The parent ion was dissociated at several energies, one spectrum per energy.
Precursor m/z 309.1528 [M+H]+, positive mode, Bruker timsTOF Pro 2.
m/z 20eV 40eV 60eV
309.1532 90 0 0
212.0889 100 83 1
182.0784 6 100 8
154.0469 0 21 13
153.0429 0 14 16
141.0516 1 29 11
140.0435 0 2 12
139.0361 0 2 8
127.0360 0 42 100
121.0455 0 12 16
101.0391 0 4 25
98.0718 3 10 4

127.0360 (C7H5F2+) becomes the base peak at high energy, while 212.0889 (C11H12F2NO+) holds that role at low energy.
formula: C15H18F2N4O
smiles: CCn1nncc1CN1CCOC(c2ccc(F)cc2F)C1
